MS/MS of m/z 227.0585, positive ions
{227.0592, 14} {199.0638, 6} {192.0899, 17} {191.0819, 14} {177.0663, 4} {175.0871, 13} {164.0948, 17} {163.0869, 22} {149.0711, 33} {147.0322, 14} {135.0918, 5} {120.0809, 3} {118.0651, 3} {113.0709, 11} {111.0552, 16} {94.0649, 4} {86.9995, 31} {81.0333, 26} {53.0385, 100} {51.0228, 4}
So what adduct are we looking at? [M+H]+
Assigned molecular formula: C10H11ClN2O2
Losses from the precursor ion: CO (carbon monoxide) to 199.0638, Cl (a chlorine radical) to 192.0899, ClH (hydrogen chloride) to 191.0819
Hydrogen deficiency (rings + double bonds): 6
2D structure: Cc1c(C)n2c(CCl)c(C)c(=O)n2c1=O
Title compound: Monochlorobimane
Instrument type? Orbitrap ID-X
Which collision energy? NCE 45
